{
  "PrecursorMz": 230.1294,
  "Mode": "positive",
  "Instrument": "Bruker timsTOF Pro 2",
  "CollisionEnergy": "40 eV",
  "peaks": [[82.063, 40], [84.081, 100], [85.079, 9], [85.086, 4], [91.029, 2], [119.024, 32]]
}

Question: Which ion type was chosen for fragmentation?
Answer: [M+H-H2O]+
Question: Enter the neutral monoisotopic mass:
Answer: 247.1321
Question: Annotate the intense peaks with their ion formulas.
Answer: 119.024 C6H3N2O+, 84.081 C5H10N+
Question: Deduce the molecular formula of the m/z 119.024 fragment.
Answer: C6H3N2O+
Question: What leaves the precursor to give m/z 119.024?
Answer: C7H13N
Question: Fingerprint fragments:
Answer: 84.081 = tetrahydropyridinium (piperidine type)
Question: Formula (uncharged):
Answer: C13H17N3O2
Question: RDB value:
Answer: 7
Question: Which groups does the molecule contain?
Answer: amide, alcohol, nitrile, piperidine
Question: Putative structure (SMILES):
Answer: c1(C#N)c[nH]c(C(=O)N2CCCCC2CCO)c1
